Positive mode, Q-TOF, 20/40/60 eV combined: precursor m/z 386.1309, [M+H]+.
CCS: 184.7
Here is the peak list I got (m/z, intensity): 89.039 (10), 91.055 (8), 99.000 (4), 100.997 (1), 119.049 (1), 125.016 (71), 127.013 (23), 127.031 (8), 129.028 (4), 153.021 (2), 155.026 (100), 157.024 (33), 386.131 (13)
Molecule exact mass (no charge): 385.1227. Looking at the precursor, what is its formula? C17H25ClN3O3S+. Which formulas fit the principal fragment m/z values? 155.026 C8H8ClO+, 127.031 C7H8Cl+, 125.016 C7H6Cl+, 99.000 C5H4Cl+, 91.055 C7H7+, 89.039 C7H5+. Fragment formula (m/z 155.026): C8H8ClO+. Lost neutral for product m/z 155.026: C9H17N3O2S. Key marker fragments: 125.016 = chlorobenzyl, 91.055 = benzyl/tropylium. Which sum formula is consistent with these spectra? C17H24ClN3O3S. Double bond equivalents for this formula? 7. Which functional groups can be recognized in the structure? methoxy, sulfonamide, benzene ring, pyrazole, aryl chloride. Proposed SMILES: CCN(CC)S(=O)(=O)c1c(C)nn(Cc2c(Cl)cccc2OC)c1C. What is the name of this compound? 1-[(2-chloro-6-methoxyphenyl)methyl]-N,N-diethyl-3,5-dimethyl-1H-pyrazole-4-sulfonamide.
